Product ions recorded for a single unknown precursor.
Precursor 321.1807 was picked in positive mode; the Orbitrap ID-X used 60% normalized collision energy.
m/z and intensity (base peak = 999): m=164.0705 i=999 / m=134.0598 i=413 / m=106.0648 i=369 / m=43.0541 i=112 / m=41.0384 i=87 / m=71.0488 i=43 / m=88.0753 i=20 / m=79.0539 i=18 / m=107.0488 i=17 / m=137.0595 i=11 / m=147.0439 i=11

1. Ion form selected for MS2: [M+H]+
2. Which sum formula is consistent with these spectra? C17H24N2O4
3. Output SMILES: CC(C)C(=O)NCC(c1ccc2c(c1)OCO2)N1CCOCC1
